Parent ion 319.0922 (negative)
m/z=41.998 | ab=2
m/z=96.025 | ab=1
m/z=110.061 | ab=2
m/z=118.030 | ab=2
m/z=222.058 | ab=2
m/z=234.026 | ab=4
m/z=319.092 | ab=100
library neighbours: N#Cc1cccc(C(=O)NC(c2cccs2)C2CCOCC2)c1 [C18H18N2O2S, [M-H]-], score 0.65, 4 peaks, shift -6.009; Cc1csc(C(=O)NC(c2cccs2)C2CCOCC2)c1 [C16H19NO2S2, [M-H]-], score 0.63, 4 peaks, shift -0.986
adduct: [M-H]-
formula: C16H17FN2O2S
smiles: O=C(NC(c1cccs1)C1CCOCC1)c1cncc(F)c1
instrument: Orbitrap ID-X
collision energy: NCE 20
